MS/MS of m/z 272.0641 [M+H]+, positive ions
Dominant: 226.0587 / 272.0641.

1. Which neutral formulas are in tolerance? C11H8F3N3O2 (-0.1 ppm), C13H12ClF2NO (-2.7 ppm), C8H15ClFN3O2S (+3.9 ppm), C8H9F4N3O3 (-4.4 ppm), C7H15FN3O3PS (+4.6 ppm); 18 CHNOPSFCl formulas within 5 ppm
2. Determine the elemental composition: C11H8F3N3O2
3. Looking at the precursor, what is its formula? C11H9F3N3O2+
4. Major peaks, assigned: 226.0587 C10H7F3N3+
5. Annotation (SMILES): O=C(O)CNc1nc(C(F)(F)F)nc2ccccc12
6. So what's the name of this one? 2-{[2-(trifluoromethyl)quinazolin-4-yl]amino}acetic acid
7. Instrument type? Orbitrap ID-X
8. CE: NCE 20%
